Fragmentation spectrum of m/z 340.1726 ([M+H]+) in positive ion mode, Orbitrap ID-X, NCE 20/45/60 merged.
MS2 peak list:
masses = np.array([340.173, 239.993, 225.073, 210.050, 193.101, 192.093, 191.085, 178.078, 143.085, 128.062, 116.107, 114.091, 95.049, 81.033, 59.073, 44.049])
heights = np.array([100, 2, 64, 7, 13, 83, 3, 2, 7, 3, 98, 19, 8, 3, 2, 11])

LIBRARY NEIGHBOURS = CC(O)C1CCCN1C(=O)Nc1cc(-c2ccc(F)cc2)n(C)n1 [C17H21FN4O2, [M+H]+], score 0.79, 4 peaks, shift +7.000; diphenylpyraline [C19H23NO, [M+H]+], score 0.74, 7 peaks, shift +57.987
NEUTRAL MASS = 339.1657
FORMULA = C21H25NOS
SMILES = Cc1ccc2c(c1)C(OC1CCN(C)CC1)c1ccccc1CS2
